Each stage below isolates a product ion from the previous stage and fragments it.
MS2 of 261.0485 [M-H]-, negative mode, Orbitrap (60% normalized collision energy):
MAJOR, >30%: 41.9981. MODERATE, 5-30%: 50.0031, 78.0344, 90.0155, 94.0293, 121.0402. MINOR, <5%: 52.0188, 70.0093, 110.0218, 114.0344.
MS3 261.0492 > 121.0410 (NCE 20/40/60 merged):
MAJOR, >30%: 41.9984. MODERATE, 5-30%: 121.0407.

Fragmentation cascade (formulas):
C10H8F3N2O3- -(C4H3F3O2)-> C6H5N2O-
Q: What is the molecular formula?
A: C10H9F3N2O3
Q: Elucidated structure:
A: O=C(O)c1cccc(C(=O)NCCC(F)(F)F)n1
